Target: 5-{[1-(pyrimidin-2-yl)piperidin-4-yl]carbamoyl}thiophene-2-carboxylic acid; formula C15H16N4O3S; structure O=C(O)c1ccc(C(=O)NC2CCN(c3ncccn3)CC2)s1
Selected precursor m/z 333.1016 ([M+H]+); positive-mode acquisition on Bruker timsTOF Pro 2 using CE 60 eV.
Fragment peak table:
108.0563 (100), 134.0722 (75), 79.0297 (34), 154.9808 (26), 110.9904 (23), 81.0453 (11), 106.0404 (9), 120.0564 (7), 107.0608 (7), 162.1033 (7), 82.9954 (6), 96.0563 (6)
Collision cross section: 178.4
